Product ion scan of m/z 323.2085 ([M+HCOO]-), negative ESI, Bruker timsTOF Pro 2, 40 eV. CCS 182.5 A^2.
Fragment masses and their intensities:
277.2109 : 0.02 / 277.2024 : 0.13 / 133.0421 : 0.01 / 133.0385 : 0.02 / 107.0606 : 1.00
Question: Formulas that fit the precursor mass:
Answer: C15H26N4O (-1.3 ppm), C8H23FN10 (+4.2 ppm), C12H27FN4O2 (-5.4 ppm); 7 CHNOPSFCl formulas within 10 ppm
Question: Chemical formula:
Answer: C15H26N4O
Question: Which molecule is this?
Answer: (1RS,2RS)-N-[(2S)-1-(dimethylamino)-4-methylpentan-2-yl]-2-(1H-imidazol-4-yl)cyclopropane-1-carboxamide
Question: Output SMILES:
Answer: CC(C)CC(CN(C)C)NC(=O)C1CC1c1c[nH]cn1
